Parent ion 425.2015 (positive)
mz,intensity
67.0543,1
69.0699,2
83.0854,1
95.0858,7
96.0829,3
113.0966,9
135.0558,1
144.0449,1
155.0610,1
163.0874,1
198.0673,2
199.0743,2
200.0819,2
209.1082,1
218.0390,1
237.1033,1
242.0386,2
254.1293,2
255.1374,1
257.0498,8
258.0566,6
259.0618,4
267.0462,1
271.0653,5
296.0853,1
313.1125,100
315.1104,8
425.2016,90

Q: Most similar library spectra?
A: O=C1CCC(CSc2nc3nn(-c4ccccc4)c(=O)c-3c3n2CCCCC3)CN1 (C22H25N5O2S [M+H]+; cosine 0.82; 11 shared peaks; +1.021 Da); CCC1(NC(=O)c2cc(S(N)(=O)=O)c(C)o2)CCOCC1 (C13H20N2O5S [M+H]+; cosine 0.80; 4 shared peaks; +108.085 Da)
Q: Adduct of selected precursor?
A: [M+H]+
Q: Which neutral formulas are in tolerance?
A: C31H24N2 (+0.6 ppm), C23H28N4O2S (+2.2 ppm), C20H26F2N4O4 (+4.7 ppm), C26H30FO2P (-5.9 ppm), C21H38Cl2O2S (-6.4 ppm); 137 CHNOPSFCl formulas within 10 ppm
Q: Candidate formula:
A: C23H28N4O2S
Q: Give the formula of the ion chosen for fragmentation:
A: C23H29N4O2S+
Q: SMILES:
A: CC(Sc1nc2nn(-c3ccccc3)c(=O)c-2c2n1CCCCC2)C1CCOCC1
Q: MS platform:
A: Bruker timsTOF Pro 2
Q: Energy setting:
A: 20/40/60 eV combined
Q: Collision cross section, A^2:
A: 211.2
